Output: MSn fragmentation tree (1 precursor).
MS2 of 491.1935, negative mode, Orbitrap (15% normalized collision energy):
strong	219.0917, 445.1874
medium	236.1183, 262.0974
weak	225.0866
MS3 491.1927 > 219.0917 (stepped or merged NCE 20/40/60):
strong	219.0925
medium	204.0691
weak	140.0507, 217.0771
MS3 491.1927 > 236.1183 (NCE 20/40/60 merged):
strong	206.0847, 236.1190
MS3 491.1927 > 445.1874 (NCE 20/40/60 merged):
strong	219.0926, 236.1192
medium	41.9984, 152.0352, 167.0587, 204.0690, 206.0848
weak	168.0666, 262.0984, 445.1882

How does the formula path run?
C26H27N4O6- -(C11H16N2O6)-> C15H11N2-
C26H27N4O6- -(C11H13NO6)-> C15H14N3-
C26H27N4O6- -(CH2O2)-> C25H25N4O4-
1. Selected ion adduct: [M+HCOO]-
2. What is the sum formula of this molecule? C25H26N4O4
3. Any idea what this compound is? 1-[2-(1H-INDOL-3-YL)-2-(PYRIDIN-3-YL)ETHYL]-3-(3,4,5-TRIMETHOXYPHENYL)UREA
4. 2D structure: COc1cc(NC(=O)NCC(c2cccnc2)c2c[nH]c3ccccc23)cc(OC)c1OC
